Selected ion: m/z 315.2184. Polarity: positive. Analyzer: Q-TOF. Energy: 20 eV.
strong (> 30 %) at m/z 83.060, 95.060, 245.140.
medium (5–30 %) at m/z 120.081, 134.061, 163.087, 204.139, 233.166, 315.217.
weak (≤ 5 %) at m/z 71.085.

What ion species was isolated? [M+H]+
Q: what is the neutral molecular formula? C18H26N4O
Identify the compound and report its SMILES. Cc1c(NC(C)C(C)C)cccc1C(=O)NCc1cnn(C)c1
